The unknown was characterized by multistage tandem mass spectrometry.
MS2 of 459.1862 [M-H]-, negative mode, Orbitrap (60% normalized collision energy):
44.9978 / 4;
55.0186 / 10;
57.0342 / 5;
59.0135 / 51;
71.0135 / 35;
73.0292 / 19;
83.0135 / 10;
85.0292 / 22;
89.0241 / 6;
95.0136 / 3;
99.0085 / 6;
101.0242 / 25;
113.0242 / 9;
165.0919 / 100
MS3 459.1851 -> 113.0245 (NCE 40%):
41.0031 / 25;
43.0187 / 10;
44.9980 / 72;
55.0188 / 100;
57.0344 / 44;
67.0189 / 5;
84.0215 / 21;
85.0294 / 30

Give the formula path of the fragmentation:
C21H31O11- -(C16H26O8)-> C5H5O3-
1. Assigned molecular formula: C21H32O11
2. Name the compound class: Lipids and lipid-like molecules > Fatty Acyls > Fatty acyl glycosides
3. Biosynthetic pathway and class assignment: Shikimates and Phenylpropanoids; Phenylethanoids (C6-C2)
4. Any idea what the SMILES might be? C1OC(OCC2OC(OC(C)CCc3ccc(O)cc3)C(O)C(O)C2O)C(O)C1(O)CO
5. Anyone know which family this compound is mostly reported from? Betulaceae
